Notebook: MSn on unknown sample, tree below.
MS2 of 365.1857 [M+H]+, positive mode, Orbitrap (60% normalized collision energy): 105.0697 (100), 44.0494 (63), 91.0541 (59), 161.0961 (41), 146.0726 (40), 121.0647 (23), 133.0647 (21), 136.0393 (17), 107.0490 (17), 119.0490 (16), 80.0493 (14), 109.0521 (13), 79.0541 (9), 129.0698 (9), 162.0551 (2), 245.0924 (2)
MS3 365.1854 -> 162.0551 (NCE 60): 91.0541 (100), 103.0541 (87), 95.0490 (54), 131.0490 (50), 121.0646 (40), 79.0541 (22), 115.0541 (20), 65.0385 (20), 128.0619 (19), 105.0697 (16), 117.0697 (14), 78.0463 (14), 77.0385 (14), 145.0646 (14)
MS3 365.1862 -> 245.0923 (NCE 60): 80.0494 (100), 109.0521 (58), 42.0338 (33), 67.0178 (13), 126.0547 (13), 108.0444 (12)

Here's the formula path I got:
C22H25N2O3+ -(C13H17NO)-> C9H8NO2+
Formula: C22H24N2O3
Smiles: COc1ccccc1C1(CNC(=O)C2CN(C)C(=O)c3ccccc32)CC1
